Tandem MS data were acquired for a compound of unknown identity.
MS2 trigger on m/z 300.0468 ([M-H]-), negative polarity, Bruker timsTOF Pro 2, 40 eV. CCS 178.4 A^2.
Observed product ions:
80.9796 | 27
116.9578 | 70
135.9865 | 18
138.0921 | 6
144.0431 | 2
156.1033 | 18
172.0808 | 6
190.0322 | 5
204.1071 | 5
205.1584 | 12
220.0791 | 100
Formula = C13H16ClNO3S
Groups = carboxylic acid, amide, piperidine, thiophene, aryl chloride
Smiles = O=C(O)CCC1CCCN(C(=O)c2ccc(Cl)s2)C1
